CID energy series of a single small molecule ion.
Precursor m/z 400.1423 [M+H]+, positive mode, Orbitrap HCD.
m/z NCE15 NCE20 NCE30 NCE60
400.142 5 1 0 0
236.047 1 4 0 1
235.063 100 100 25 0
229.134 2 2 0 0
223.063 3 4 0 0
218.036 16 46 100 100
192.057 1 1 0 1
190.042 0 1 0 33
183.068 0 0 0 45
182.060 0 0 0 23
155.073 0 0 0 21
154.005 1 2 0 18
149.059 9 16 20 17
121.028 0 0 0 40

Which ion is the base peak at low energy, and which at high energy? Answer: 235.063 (C12H12ClN2O+) and 218.036 (C12H9ClNO+), respectively.
formula: C21H22ClN3O3
name: 8'-CHLORO-1-(4-ETHOXYBENZOYL)-3',4'-DIHYDRO-1'H-SPIRO[PIPERIDINE-4,2'-QUINAZOLIN]-4'-ONE
smiles: CCOc1ccc(C(=O)N2CCC3(CC2)NC(=O)c2cccc(Cl)c2N3)cc1
